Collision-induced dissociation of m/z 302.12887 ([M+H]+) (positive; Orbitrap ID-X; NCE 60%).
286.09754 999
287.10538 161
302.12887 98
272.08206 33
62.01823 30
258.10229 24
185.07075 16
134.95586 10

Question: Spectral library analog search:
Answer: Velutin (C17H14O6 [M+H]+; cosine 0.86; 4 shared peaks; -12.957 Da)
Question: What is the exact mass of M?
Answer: 301.1215
Question: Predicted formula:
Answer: C19H15N3O
Question: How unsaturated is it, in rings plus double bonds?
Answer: 14
Question: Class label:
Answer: Organoheterocyclic compounds / Diazanaphthalenes
Question: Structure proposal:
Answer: CN1C2=C3N=c4ccccc4=C3CCN2C(=O)c2ccccc21
Question: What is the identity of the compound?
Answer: Dehydroevodiamine
Question: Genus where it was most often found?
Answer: Tetradium
